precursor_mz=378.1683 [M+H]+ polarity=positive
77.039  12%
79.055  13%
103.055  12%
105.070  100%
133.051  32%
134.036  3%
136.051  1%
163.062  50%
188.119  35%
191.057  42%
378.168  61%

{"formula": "C19H19N7O2", "diagnostic_ions": "77.039 = phenyl", "groups": "amide, benzene ring, pyrazole, pyrimidine", "smiles": "c1nc2c(cnn2C)c(=O)n1CC(=O)Nc1ccnn1CCc1ccccc1", "instrument": "Bruker timsTOF Pro 2", "collision_energy": "stepped 20/40/60 eV", "ccs": "189.3"}
